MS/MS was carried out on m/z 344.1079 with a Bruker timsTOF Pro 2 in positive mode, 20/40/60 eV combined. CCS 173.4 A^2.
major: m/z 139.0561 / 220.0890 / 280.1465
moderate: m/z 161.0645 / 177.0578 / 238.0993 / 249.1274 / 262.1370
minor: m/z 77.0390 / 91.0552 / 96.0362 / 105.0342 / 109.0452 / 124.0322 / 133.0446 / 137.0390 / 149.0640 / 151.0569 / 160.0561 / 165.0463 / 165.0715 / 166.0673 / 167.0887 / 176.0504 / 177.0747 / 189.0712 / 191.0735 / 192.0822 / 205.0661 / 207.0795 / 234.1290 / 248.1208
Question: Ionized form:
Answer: [M+H]+
Question: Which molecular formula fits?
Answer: C14H18FN3O4S
Question: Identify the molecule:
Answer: {5-[(3-fluoro-4-methoxyphenyl)methanesulfonyl]-4-propyl-4H-1,2,4-triazol-3-yl}methanol
Question: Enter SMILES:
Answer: CCCn1c(CO)nnc1S(=O)(=O)Cc1ccc(OC)c(F)c1
